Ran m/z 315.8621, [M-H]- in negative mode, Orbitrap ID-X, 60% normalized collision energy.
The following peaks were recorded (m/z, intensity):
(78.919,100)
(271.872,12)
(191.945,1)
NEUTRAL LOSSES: CO2 (carbon dioxide) to 271.872
FORMULA: C9H5Br2NO2
SMILES: O=C(O)c1c[nH]c2cc(Br)c(Br)cc12
